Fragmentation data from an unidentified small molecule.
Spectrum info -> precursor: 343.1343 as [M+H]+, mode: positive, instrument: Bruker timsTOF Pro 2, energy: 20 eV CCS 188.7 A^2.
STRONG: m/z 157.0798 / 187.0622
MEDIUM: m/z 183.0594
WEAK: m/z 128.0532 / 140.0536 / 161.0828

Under [M+H]+, neutral M equals 343.1343 - 1.0073 = 342.1270 Da.
Of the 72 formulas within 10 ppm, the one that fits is C16H18N6OS (+2.2 ppm, RDBE 11).
The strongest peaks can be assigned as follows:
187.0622 C9H7N4O+, loss of C7H12N2S
183.0594 C8H11N2OS+, loss of C8H8N4
157.0798 C7H13N2S+, loss of C9H6N4O
128.0532 C6H10NS+, loss of C10H9N5O
Answer: C16H18N6OS, C(Cc1ncc(CC)s1)NC(=O)Nc1ccc(-n2cccn2)nc1
